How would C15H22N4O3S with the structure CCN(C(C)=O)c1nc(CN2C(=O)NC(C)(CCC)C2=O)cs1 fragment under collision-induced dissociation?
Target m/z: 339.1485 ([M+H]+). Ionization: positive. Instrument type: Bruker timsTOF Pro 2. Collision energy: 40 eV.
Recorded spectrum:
- S, above 30% of base peak: 141.049
- M, 5-30%: 113.017 114.038 143.045 297.139
- W, below 5%: 86.097 242.096 299.136
